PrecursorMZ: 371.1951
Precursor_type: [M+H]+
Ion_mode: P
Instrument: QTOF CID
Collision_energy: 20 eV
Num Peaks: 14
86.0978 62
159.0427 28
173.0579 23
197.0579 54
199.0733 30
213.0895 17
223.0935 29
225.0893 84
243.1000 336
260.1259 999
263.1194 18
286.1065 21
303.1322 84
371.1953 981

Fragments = 260.1259 C13H17F3NO+; 243.1000 C13H14F3O+; 225.0893 C13H12F3+
Formula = C19H25F3N2O2
Smiles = CC(NC(=O)NCC1(c2cccc(C(F)(F)F)c2)CCOCC1)C1CC1
